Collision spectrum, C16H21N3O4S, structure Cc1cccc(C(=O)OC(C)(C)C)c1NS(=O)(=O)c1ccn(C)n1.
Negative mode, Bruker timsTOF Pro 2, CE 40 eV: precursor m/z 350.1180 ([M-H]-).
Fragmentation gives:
Abundant [> 30 %]: [81.045	250.066]
Less abundant [5–30 %]: [105.058	145.006]
Low abundance [≤ 5 %]: [157.077	158.062	160.017	169.018	171.081	178.017	294.053]
